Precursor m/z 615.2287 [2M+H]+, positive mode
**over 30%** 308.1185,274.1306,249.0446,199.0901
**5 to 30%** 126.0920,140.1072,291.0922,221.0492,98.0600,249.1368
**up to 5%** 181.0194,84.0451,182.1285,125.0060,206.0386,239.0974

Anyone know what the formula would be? C13H17N5O2S
Label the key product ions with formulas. 239.0974 C10H15N4OS+, 221.0492 C9H9N4OS+, 206.0386 C9H8N3OS+, 181.0194 C6H5N4OS+, 140.1072 C8H14NO+, 126.0920 C7H12NO+, 98.0600 C5H8NO+, 84.0451 C4H6NO+
RDB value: 8
Groups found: lactam
Give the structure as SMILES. CCCN1CC(CNc2nnc(-c3ccon3)s2)CC1=O
Which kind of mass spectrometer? Bruker timsTOF Pro 2
Which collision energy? 60 eV
Collision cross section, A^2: 234.5
